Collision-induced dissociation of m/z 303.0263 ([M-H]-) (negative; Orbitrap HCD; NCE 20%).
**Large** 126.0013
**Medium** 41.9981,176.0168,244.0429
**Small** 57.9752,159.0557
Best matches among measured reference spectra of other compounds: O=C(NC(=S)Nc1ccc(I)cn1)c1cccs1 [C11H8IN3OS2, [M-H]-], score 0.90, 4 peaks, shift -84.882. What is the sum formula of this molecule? C14H12N2O2S2. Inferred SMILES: CC(=O)c1cccc(NC(=S)NC(=O)c2cccs2)c1.
